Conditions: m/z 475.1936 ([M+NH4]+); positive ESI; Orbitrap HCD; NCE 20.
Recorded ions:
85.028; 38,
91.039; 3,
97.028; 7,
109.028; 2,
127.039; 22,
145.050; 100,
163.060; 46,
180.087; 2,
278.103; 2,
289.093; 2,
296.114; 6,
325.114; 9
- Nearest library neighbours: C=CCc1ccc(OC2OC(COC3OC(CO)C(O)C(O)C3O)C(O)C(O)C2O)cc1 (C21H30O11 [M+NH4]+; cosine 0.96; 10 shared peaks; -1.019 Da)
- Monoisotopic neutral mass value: 457.1584
- Molecular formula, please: C20H27NO11
- Elemental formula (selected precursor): C20H31N2O11+
- Assign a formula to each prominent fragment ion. 163.060 C6H11O5+; 145.050 C6H9O4+; 85.028 C4H5O2+
- What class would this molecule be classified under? Carbohydrates and carbohydrate conjugates
- Natural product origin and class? Amino acids and Peptides > Amino acid glycosides
- Which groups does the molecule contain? alcohol; nitrile; glycoside; benzene ring
- Annotation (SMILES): c1cccc(C(C#N)OC2OC(COC3OC(CO)C(O)C(O)C3O)C(O)C(O)C2O)c1
